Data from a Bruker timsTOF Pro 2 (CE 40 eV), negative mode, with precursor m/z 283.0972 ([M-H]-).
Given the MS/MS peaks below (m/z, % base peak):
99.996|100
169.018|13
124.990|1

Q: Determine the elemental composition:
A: C12H17ClN4O2
Q: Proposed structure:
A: CN(C)C(=O)N1CCN(C(=O)c2cc(Cl)c[nH]2)CC1
Q: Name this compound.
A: 4-(4-chloro-1H-pyrrole-2-carbonyl)-N,N-dimethylpiperazine-1-carboxamide
